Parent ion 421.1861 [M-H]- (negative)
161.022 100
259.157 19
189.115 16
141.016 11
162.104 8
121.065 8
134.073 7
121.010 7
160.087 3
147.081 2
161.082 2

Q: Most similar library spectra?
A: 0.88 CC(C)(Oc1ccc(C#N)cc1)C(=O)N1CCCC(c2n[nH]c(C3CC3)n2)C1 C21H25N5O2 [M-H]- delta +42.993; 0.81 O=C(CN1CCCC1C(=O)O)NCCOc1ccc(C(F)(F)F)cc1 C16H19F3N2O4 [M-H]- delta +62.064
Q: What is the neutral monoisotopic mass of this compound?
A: 422.1930
Q: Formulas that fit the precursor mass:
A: C21H25F3N4O2 (+1.0 ppm), C20H30ClF3N2O2 (-3.3 ppm), C17H33F3O6S (-3.8 ppm), C21H31N2O5P (-8.7 ppm), C21H31FN4S2 (-9.6 ppm); 136 CHNOPSFCl formulas within 10 ppm
Q: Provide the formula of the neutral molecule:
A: C21H25F3N4O2
Q: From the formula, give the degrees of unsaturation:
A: 10
Q: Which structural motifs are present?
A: amide, benzene ring, piperidine, trifluoromethyl
Q: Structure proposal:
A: CC(C)(Oc1ccc(C(F)(F)F)cc1)C(=O)N1CCCC(c2n[nH]c(C3CC3)n2)C1
Q: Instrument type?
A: Bruker timsTOF Pro 2
Q: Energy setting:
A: 60 eV
Q: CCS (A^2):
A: 201.7
